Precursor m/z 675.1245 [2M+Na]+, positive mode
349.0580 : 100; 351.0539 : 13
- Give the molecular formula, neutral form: C15H11ClN6O
- Parent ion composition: C30H22Cl2N12NaO2+
- Instrument: Bruker timsTOF Pro 2
- CE: 20 eV
- CCS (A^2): 237.3
